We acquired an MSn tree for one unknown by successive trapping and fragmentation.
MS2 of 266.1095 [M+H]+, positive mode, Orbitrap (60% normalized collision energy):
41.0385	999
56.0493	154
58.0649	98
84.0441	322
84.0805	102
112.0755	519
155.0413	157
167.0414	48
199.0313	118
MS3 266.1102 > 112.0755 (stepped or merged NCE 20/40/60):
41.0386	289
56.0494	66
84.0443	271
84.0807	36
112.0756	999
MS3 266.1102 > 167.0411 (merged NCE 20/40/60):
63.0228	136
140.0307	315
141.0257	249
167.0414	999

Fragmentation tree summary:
C13H14F2N3O+ -(C7H4F2N2)-> C6H10NO+
C13H14F2N3O+ -(C5H9NO)-> C8H5F2N2+
What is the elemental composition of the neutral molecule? C13H13F2N3O. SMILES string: O=C(CCn1cnc2cc(F)c(F)cc21)NC1CC1.
